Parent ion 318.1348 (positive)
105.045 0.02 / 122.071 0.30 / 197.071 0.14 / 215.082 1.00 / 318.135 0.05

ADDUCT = [M+H]+
CANDIDATE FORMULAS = C14H20FNO6 (+0.2 ppm), C18H15N5O (-0.4 ppm), C10H25ClN3O4P (+1.3 ppm), C8H21F2N7S2 (+2.3 ppm), C11H21F2NO7 (-3.4 ppm); 22 CHNOPSFCl formulas within 5 ppm
FORMULA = C18H15N5O
PRECURSOR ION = C18H16N5O+
FRAGMENTS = 197.071 C12H9N2O+, 122.071 C6H8N3+
SMILES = O=C(NN=Cc1cccnc1)c1[nH]nc2c1CCc1ccccc1-2
INSTRUMENT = Orbitrap ID-X
COLLISION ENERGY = NCE 30%
